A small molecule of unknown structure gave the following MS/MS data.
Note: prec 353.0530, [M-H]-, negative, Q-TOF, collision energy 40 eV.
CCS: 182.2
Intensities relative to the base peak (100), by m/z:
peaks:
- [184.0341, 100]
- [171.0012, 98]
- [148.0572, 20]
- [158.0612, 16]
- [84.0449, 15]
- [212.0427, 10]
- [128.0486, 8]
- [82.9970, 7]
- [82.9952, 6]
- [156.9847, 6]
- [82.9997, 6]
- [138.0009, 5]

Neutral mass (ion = [M-H]-): 353.0530 + 1.0073 = 354.0603 Da.
Accurate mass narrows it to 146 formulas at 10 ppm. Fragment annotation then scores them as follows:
C16H16ClFN2O2S -0.6 ppm, 100%
C14H12F2N4O3S +1.3 ppm, 100%
C14H10ClF3N6 -1.4 ppm, 100%
C10H11FN10S2 +2.6 ppm, 100%
Coverage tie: C16H16ClFN2O2S and C14H10ClF3N6. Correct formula C16H16ClFN2O2S, mass error -0.6 ppm, RDBE 9.
Fragment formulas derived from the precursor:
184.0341 C9H8ClFN-, loss of C7H7NO2S
158.0612 C10H8NO-, loss of C6H7ClFNOS
148.0572 C9H7FN-, loss of C7H8ClNO2S
84.0449 C4H6NO-, loss of C12H9ClFNOS
82.9952 C4H3S-, loss of C12H12ClFN2O2
Rough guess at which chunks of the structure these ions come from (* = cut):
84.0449 *C1CN(*)CCO1
82.9952 *c1cccs1
It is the C16H16ClFN2O2S compound drawn as O=C(NCc1cccs1)N1CCOC(c2ccc(F)c(Cl)c2)C1.
